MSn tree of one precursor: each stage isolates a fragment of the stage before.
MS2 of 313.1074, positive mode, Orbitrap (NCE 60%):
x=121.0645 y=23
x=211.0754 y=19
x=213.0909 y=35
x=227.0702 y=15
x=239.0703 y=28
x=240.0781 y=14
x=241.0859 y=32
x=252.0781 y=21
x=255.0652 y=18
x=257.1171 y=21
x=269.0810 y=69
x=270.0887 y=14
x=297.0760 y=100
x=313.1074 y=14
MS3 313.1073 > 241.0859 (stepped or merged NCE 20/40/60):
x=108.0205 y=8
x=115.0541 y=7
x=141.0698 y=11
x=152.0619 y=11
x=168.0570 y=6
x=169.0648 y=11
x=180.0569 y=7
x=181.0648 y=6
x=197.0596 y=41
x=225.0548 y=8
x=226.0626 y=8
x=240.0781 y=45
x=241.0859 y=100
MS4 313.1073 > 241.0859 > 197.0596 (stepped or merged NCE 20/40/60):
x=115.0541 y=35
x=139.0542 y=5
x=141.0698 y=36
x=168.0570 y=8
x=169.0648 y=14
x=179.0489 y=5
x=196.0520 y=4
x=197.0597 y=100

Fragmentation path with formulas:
C18H17O5+ -(C3H4O2)-> C15H13O3+ -(C2H4O)-> C13H9O2+
Adduct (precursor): [M+H]+. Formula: C18H16O5. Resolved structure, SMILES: c1c(OC)c(OC)cc2c(=O)c(-c3ccc(OC)cc3)coc12. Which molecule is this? 4',6,7-Trimethoxyisoflavone. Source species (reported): Myroxylon peruiferum.
